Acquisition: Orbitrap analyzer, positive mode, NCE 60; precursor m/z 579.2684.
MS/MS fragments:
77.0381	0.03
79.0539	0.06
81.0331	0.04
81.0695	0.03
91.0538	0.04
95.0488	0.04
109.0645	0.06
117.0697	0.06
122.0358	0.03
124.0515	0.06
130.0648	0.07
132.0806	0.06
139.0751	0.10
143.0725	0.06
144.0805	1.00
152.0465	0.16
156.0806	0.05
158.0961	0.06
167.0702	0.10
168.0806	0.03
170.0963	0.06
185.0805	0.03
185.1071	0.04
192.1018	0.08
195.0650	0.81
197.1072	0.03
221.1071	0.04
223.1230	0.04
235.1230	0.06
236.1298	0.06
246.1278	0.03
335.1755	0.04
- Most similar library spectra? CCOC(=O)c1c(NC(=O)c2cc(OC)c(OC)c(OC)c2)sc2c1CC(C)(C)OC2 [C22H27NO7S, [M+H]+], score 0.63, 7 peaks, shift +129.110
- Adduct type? [M+H]+
- Calculate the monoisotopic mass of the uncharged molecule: 578.2628
- Empirical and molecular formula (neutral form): C32H38N2O8
- Precursor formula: C32H39N2O8+
- Structurally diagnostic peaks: 130.0648 = indolylmethyl (quinolinium)
- Which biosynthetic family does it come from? Alkaloids; Tryptophan alkaloids
- Structure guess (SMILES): COC(=O)C1C2CC3c4[nH]c5ccccc5c4CCN3CC2CC(OC(=O)c2cc(OC)c(OC)c(OC)c2)C1OC
- Name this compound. Deserpidine
- Family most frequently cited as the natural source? Apocynaceae
